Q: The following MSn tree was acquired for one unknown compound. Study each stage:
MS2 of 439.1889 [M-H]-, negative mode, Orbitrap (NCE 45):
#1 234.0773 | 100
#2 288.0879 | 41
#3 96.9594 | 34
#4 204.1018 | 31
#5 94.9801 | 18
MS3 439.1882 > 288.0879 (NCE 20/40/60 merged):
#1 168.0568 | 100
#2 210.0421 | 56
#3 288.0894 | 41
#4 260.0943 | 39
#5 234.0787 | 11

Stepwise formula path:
C25H23N6O2- -(C9H13NO)-> C16H10N5O-
Formula	C25H24N6O2
Smiles	CCOc1cccc(CNC(=O)CCc2nnc3c4cc(-c5ccccc5)nn4ccn23)c1
Name	N-(3-ethoxybenzyl)-3-(9-phenylpyrazolo[1,5-a][1,2,4]triazolo[3,4-c]pyrazin-3-yl)propanamide
